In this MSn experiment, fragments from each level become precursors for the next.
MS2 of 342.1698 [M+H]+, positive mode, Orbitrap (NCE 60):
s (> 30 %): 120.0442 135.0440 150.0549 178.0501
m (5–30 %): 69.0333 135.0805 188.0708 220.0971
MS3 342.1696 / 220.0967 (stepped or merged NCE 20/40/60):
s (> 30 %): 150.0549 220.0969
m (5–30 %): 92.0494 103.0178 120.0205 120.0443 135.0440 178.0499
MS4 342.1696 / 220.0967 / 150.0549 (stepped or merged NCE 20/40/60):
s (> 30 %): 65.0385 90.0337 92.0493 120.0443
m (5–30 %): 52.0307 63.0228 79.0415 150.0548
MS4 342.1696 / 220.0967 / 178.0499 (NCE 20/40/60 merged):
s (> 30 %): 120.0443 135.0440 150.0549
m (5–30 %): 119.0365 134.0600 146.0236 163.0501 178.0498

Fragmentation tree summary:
C20H24NO4+, minus C8H10O gives C12H14NO3+, minus C4H6O gives C8H8NO2+
C20H24NO4+, minus C8H10O gives C12H14NO3+, minus C3H6 gives C9H8NO3+
Identify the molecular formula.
C20H23NO4
Molecule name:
methyl 3-{[4-(2,4-dimethylphenoxy)butanoyl]amino}benzoate
SMILES:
COC(=O)c1cccc(NC(=O)CCCOc2ccc(C)cc2C)c1
